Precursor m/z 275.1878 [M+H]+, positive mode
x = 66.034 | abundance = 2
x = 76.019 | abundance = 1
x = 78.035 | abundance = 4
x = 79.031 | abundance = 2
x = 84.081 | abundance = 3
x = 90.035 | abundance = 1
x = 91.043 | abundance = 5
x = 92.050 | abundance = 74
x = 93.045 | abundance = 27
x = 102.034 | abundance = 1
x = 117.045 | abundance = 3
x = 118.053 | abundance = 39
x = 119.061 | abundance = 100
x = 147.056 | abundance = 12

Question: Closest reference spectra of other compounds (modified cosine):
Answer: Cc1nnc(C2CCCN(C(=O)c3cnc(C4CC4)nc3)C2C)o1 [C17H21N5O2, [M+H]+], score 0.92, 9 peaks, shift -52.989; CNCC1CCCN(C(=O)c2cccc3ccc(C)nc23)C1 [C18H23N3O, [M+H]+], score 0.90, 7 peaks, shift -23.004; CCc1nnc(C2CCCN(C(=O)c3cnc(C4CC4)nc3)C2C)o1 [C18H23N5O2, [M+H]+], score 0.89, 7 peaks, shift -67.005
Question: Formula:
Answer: C15H22N4O
Question: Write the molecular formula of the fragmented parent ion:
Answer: C15H23N4O+
Question: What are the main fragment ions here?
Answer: 147.056 C8H7N2O+; 119.061 C7H7N2+; 118.053 C7H6N2+; 117.045 C7H5N2+; 93.045 C5H5N2+; 92.050 C6H6N+; 91.043 C6H5N+
Question: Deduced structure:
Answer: CN(C)C1(CNC(=O)c2cnc(C3CC3)nc2)CCC1
Question: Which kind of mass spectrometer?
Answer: Bruker timsTOF Pro 2
Question: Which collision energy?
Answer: 60 eV
